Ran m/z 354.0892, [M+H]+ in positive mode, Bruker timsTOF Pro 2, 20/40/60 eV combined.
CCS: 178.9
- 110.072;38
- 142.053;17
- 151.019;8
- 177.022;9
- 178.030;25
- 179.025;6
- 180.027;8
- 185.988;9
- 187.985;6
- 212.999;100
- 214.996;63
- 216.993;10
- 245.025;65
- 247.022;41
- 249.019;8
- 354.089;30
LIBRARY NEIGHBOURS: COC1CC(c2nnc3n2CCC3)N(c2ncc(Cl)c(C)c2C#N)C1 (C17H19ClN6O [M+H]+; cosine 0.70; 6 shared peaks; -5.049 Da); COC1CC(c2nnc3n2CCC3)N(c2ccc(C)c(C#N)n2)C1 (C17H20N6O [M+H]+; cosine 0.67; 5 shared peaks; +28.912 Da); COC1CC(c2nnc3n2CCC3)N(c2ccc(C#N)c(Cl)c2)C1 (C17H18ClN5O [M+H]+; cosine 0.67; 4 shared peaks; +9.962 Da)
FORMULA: C15H17Cl2N5O
FRAGMENTS: 245.025 C10H11Cl2N2O+, 212.999 C9H7Cl2N2+, 177.022 C9H6ClN2+, 142.053 C9H6N2+, 110.072 C5H8N3+
SMILES: COC1CC(c2nnc3n2CCC3)N(c2ncc(Cl)cc2Cl)C1
NAME: 3,5-dichloro-2-[(2S,4R)-4-methoxy-2-{5H,6H,7H-pyrrolo[2,1-c][1,2,4]triazol-3-yl}pyrrolidin-1-yl]pyridine
